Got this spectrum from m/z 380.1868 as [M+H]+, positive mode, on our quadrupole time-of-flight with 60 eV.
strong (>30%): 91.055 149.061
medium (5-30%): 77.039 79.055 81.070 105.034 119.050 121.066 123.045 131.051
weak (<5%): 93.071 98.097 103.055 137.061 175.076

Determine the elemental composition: C23H25NO4. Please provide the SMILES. O=C(NCC1(c2ccc3c(c2)OCCO3)CCCC1)C1Cc2ccccc2O1.
